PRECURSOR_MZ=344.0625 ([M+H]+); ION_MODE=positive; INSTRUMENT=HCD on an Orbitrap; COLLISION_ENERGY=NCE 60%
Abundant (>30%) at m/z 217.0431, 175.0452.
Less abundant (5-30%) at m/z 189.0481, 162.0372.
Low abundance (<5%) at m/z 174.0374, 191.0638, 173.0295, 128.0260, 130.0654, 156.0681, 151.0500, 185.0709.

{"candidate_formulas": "C12H17ClF2NO4P (+0.1 ppm), C17H14ClN3OS (+1.8 ppm), C15H19ClNO2PS (-3.0 ppm), C11H16ClF2N3O3S (-4.9 ppm); 55 CHNOPSFCl formulas within 5 ppm", "formula": "C17H14ClN3OS", "smiles": "O=C(NCc1ccnc(-c2cccs2)c1)Nc1ccccc1Cl"}
